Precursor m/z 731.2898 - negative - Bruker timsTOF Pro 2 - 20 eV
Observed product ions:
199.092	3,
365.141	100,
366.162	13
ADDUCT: [2M-H]-
FORMULA: C20H19FN4O2
RDBE: 13
SMILES: COc1ccc(F)cc1CC(=O)Nc1cccc(-c2nc(C3CC3)n[nH]2)c1
